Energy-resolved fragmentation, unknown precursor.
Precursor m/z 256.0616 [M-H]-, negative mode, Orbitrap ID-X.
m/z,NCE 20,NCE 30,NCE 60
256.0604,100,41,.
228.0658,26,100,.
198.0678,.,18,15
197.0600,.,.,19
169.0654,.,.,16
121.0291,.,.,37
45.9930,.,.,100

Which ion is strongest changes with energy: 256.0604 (C14H10NO4-) at the low end, 45.9930 (NO2-) at the high end.
Formula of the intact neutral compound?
C14H11NO4
Write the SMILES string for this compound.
O=Cc1cc(Cc2ccccc2)cc([N+](=O)[O-])c1O
